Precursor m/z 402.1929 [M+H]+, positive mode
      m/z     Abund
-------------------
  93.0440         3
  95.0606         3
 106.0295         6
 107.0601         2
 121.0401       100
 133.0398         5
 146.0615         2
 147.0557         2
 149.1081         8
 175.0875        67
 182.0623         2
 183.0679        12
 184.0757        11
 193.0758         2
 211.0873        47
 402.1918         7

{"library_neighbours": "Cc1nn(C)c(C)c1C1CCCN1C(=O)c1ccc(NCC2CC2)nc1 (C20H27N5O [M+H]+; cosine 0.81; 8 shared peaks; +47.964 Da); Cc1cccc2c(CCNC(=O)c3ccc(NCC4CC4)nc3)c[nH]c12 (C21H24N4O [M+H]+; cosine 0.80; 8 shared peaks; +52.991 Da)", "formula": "C23H23N5O2", "precursor_ion": "C23H24N5O2+", "fragments": "211.0873 C13H11N2O+, 175.0875 C10H11N2O+, 121.0401 C6H5N2O+", "smiles": "O=C(NCc1cccc(NC(=O)c2ccncc2)c1)c1ccc(NCC2CC2)nc1", "instrument": "Bruker timsTOF Pro 2", "collision_energy": "40 eV", "ccs": "198.2"}
